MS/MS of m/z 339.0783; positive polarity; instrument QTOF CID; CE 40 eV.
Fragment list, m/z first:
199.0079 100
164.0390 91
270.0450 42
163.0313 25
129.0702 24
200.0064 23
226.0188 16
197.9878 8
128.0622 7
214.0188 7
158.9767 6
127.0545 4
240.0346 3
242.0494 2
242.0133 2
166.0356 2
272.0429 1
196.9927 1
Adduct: [M+H]+
Formula: C15H16Cl2N4O
Smiles: CC1c2cc(Cl)c(Cl)cc2CCN1C(=O)CCn1ccnn1
Name: 1-(6,7-dichloro-1-methyl-1,2,3,4-tetrahydroisoquinolin-2-yl)-3-(1H-1,2,3-triazol-1-yl)propan-1-one
